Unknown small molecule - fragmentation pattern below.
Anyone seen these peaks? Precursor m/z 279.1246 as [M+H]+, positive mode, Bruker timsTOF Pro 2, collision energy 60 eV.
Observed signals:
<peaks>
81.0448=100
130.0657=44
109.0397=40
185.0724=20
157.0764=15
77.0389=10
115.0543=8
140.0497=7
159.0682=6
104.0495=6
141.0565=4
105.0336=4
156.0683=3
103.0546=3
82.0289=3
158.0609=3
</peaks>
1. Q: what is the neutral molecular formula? C16H14N4O
2. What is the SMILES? c1(CNc2ccc(Oc3ccccc3)cn2)cncnc1
